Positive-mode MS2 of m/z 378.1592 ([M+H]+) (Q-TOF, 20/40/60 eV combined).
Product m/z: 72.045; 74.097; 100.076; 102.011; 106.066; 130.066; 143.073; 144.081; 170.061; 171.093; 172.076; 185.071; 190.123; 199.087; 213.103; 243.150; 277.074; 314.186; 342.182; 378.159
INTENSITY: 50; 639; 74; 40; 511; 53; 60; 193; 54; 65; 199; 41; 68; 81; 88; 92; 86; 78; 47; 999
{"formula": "C19H24ClN3O3", "smiles": "CCN(CC)C(=O)Cc1ccc(NC(=O)CCc2c(C)noc2Cl)cc1"}
